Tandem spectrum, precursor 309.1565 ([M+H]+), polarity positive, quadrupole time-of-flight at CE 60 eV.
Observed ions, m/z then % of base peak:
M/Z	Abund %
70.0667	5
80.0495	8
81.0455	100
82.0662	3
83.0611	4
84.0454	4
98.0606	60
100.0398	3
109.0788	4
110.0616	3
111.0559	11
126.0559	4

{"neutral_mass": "308.1485", "fragments": "111.0559 C5H7N2O+, 98.0606 C5H8NO+, 81.0455 C4H5N2+", "diagnostic_ions": "70.0667 = pyrrolinium (proline/pyrrolidine immonium)", "formula": "C14H20N4O4", "smiles": "CCc1noc(COC2CN(C(=O)C3CC(=O)N(C)C3)C2)n1", "name": "4-{3-[(3-ethyl-1,2,4-oxadiazol-5-yl)methoxy]azetidine-1-carbonyl}-1-methylpyrrolidin-2-one"}
